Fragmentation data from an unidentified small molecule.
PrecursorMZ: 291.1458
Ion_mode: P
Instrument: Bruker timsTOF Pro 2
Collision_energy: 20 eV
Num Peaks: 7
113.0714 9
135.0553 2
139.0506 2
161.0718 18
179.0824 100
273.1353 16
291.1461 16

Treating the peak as [M+H]+ leaves a neutral of 291.1458 - 1.0073 = 290.1385 Da.
Formula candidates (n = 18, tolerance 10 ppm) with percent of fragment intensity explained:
C14H18N4O3 +2.2 ppm, 99%
C14H26O2S2 +3.8 ppm, 11%
C11H22ClF3N2O +4.3 ppm, 11%
C9H19ClN8O +5.1 ppm, 85%
C8H19N8O2P +5.7 ppm, 88%
The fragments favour C14H18N4O3 (+2.2 ppm; RDBE 8).
Fragment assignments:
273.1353 C14H17N4O2+, loss of water (H2O)
179.0824 C9H11N2O2+, loss of C5H8N2O
161.0718 C9H9N2O+, loss of C5H10N2O2
113.0714 C5H9N2O+, loss of C9H10N2O2
Substructure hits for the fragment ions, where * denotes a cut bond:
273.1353 *C(C)Cc1c(C(=O)N(C)Cc2ccon2)n[nH]c1C(*)C
179.0824 *C(=O)c1n[nH]c2c1CC(C)OC2C
113.0714 *N(C)Cc1ccon1
In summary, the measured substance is CC1Cc2c(C(=O)N(C)Cc3ccon3)n[nH]c2C(C)O1, of composition C14H18N4O3.
